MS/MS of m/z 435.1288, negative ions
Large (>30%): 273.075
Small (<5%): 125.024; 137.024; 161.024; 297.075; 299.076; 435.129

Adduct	[M-H]-
Formula	C21H24O10
Class	Flavonoids / Flavonoid glycosides
Np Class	Shikimates and Phenylpropanoids / Flavonoids
Smiles	OCC1OC(Oc2cc(O)c3c(c2)OC(c2ccc(O)cc2)C(O)C3)C(O)C(O)C1O
Instrument	Orbitrap ID-X
Collision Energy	NCE 20%
